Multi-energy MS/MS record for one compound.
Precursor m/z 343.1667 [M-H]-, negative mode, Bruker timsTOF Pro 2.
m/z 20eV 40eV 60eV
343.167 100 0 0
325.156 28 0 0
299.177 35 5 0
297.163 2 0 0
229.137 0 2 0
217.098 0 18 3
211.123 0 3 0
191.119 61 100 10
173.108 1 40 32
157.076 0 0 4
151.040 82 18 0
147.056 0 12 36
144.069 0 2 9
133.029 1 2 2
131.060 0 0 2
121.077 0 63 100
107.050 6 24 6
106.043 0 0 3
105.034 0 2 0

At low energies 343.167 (C19H23N2O4-) dominates the spectrum; 121.077 (C7H9N2-) does so at high energies.
Give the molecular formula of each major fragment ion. 325.156 C19H21N2O3-; 299.177 C18H23N2O2-; 217.098 C12H13N2O2-; 191.119 C11H15N2O-; 173.108 C11H13N2-; 151.040 C8H7O3-; 147.056 C8H7N2O-; 121.077 C7H9N2-
So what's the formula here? C19H24N2O4
2D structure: CCCC(=O)Nc1cccc(NC(=O)C2CC=CCC2C(=O)O)c1C
